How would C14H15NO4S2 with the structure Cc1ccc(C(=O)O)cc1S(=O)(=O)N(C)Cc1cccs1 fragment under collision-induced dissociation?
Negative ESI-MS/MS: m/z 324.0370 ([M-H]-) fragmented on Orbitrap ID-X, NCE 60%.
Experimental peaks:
| m/z | rel. int. |
|---|---|
| 64.970 | 100 |
| 63.962 | 45 |
| 82.996 | 9 |
| 190.000 | 5 |
